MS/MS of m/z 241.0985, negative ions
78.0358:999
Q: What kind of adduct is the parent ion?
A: [M-H]-
Q: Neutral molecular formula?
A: C14H14N2O2
Q: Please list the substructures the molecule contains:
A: amide, alcohol, benzene ring, pyridine
Q: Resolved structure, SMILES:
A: O=C(NC(CO)c1ccccc1)c1ccncc1
Q: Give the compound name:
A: N-[(1R)-2-hydroxy-1-phenylethyl]pyridine-4-carboxamide
Q: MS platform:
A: Bruker timsTOF Pro 2
Q: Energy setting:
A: 60 eV
Q: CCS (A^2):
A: 156.6
